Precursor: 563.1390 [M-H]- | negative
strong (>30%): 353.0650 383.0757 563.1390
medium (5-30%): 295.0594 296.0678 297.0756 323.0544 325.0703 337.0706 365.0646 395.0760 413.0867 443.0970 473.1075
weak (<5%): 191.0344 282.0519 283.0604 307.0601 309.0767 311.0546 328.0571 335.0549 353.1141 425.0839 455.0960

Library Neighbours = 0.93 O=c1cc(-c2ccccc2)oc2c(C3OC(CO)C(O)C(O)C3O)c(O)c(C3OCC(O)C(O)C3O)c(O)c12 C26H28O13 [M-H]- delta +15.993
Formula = C26H28O14
Fragments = 443.0970 C22H19O10-; 383.0757 C20H15O8-; 353.0650 C19H13O7-; 325.0703 C18H13O6-; 297.0756 C17H13O5-
Neutral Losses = C6H12O6 (a hexose) to 383.0757
Rdbe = 13
Np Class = Shikimates and Phenylpropanoids > Flavonoids > Flavones
Groups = phenol; alcohol; benzene ring
Smiles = O=c1cc(-c2ccc(O)cc2)oc2c(C3OCC(O)C(O)C3O)c(O)c(C3OC(CO)C(O)C(O)C3O)c(O)c12
Name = Schaftoside
Reported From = Passiflora incarnata, Vitex polygama, Vitex lucens and 40 more
Instrument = Orbitrap ID-X
Collision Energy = merged NCE 20/45/60
